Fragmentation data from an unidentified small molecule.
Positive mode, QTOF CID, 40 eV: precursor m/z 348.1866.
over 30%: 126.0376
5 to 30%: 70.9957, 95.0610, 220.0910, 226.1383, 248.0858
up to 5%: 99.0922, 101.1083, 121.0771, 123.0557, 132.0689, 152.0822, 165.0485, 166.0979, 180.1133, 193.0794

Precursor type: [M+H]+
Composition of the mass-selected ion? C17H26N5OS+
Which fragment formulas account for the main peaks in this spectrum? 220.0910 C11H14N3S+; 126.0376 C6H8NS+; 95.0610 C5H7N2+
MolecularFormula: C17H25N5OS
Sum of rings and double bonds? 8
What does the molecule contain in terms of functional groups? amide; tertiary amine; pyrazole; thiazole
Assigned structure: CCc1nc(CN2CCCN(C(=O)Cn3cc(C)cn3)CC2)cs1
Assigned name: 1-{4-[(2-ethyl-1,3-thiazol-4-yl)methyl]-1,4-diazepan-1-yl}-2-(4-methyl-1H-pyrazol-1-yl)ethan-1-one
